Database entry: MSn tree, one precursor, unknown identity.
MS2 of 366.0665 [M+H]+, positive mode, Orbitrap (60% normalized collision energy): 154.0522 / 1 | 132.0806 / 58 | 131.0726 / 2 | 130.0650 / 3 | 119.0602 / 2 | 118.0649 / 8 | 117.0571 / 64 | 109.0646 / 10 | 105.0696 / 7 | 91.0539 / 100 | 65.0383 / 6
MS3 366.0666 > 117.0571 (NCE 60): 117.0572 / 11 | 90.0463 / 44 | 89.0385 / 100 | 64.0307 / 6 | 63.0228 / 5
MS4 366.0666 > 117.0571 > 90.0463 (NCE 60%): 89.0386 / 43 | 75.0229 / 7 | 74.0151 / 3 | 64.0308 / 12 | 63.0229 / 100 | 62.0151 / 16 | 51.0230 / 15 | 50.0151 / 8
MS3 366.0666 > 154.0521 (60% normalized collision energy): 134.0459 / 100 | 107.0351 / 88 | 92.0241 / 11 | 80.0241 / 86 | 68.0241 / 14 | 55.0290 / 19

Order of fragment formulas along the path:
C16H17ClN3O3S+ -(C8H10ClN2O3S)-> C8H7N+ -(CHN)-> C7H6+
FORMULA: C16H16ClN3O3S
SMILES: CC1Cc2ccccc2N1NC(=O)c1ccc(Cl)c(S(N)(=O)=O)c1
NAME: Indapamide
